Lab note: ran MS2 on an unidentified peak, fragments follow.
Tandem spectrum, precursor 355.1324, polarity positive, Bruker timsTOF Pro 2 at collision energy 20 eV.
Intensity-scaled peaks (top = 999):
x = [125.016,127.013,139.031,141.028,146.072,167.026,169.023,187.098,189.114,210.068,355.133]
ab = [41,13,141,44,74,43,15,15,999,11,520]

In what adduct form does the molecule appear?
[M+H]+
Write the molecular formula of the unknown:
C19H19ClN4O
Anyone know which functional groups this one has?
amide, aniline nitrogen, nitrile, benzene ring, pyridine, piperazine, aryl chloride
Please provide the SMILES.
N#Cc1ccnc(N2CCN(C(=O)CCc3ccc(Cl)cc3)CC2)c1
